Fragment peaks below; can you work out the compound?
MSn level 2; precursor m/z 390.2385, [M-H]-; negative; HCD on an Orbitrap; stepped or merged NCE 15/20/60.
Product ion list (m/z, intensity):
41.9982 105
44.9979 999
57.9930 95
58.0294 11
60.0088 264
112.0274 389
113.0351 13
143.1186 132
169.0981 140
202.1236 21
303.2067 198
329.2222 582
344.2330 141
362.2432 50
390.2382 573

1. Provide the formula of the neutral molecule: C21H33N3O4
2. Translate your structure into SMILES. CNC(=O)C(NC(=O)C(CCCc1ccccc1)C(C)N(O)C=O)C(C)(C)C
